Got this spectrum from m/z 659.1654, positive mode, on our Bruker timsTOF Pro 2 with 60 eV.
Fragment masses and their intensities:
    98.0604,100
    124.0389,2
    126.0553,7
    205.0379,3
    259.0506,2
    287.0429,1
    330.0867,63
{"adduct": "[2M+H]+", "formula": "C14H11F4N3O2", "smiles": "CN1CC(c2nc(-c3ccc(C(F)(F)F)cc3F)no2)CC1=O", "name": "4-{3-[2-fluoro-4-(trifluoromethyl)phenyl]-1,2,4-oxadiazol-5-yl}-1-methylpyrrolidin-2-one"}
